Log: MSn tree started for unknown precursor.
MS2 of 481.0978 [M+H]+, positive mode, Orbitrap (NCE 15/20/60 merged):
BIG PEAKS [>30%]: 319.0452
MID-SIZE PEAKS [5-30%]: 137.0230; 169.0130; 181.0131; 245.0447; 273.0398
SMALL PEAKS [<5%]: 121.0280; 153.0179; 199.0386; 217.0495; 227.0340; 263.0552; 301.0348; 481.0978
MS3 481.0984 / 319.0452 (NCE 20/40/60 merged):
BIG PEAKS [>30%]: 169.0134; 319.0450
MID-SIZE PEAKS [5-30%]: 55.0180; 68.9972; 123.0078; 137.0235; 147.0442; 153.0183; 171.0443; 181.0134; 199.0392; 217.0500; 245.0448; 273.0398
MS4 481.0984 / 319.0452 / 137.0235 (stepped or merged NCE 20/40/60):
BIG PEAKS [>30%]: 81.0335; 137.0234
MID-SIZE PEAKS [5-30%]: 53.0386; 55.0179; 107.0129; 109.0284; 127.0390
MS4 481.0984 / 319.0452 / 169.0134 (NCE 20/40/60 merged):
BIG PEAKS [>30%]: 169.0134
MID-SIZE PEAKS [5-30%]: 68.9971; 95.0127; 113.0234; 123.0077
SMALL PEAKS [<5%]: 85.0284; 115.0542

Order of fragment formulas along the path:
C21H21O13+, minus C6H10O5 gives C15H11O8+
{"formula": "C21H20O13", "class": "Phenylpropanoids and polyketides > Flavonoids > Flavonoid glycosides", "smiles": "O=c1c(O)c(-c2ccc(O)c(O)c2)oc2cc(OC3OC(CO)C(O)C(O)C3O)c(O)c(O)c12", "name": "Quercetagitrin", "main_family": "Asteraceae"}
